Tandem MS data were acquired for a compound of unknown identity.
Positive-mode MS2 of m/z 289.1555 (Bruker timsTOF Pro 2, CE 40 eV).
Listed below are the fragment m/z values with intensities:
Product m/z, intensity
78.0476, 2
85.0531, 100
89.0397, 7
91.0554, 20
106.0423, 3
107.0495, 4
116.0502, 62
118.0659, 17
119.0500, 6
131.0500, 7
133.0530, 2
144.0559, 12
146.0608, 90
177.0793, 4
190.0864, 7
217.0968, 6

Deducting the [M+H]+ adduct from the precursor gives 289.1555 - 1.0073 = 288.1482 Da.
Entry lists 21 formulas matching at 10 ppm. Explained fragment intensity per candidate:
C9H20N8OS +0.5 ppm, 46%
C7H22FN6O3P +2.5 ppm, 70%
C16H20N2O3 +2.9 ppm, 92%
C10H21N6O2P +6.5 ppm, 51%
C9H17FN8O2 +8.2 ppm, 51%
Given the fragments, C16H20N2O3 is the most plausible formula (+2.9 ppm; RDBE 8).
Breaking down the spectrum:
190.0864 C11H12NO2+, loss of C5H9NO
146.0608 C9H8NO+, loss of C7H13NO2
118.0659 C8H8N+, loss of C8H13NO3
116.0502 C8H6N+, loss of C8H15NO3
91.0554 C7H7+, loss of C9H14N2O3; benzyl/tropylium
89.0397 C7H5+, loss of C9H16N2O3
85.0531 C4H7NO+, loss of C12H14NO2
Interpreted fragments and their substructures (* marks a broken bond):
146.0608 *COc1ccc(CC#N)cc1
118.0659 *c1ccc(CC#N)cc1
116.0502 *c1ccc(CC#N)cc1
91.0554 *Cc1ccc(*)cc1
Verdict: CC1(C)COCCN1C(=O)COc1ccc(CC#N)cc1 (formula C16H20N2O3).
